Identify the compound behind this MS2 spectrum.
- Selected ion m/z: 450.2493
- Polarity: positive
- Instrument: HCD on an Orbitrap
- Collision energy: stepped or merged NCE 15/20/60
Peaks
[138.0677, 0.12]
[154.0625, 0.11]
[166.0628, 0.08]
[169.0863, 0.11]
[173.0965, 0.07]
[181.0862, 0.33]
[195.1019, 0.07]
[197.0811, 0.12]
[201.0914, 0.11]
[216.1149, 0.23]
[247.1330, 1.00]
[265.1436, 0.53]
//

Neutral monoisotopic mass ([M+NH4]+): 450.2493 - 18.0338 = 432.2155 Da
My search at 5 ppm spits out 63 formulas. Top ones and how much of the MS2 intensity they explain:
C25H28N4O3 -1.5 ppm, 77%
C24H32O7 +1.6 ppm, 100%
C22H34F2O4S +2.1 ppm, 86%
Record: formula C24H32O7; mass accuracy +1.6 ppm; RDBE 9; chosen by fragment support.
Here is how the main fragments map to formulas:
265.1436 C15H21O4+, loss of C9H15NO3
247.1330 C15H19O3+, loss of C9H17NO4
216.1149 C14H16O2+, loss of C10H20NO5
201.0914 C13H13O2+, loss of C11H23NO5
197.0811 C10H13O4+, loss of C14H23NO3
181.0862 C10H13O3+, loss of C14H23NO4
138.0677 C8H10O2+, loss of C16H26NO5
Our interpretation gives (2R,3R,4R,5R)-3,4-dimethyl-2,5-bis(3,4,5-trimethoxyphenyl)oxolane (C24H32O7): COc1cc(C2OC(c3cc(OC)c(OC)c(OC)c3)C(C)C2C)cc(OC)c1OC
A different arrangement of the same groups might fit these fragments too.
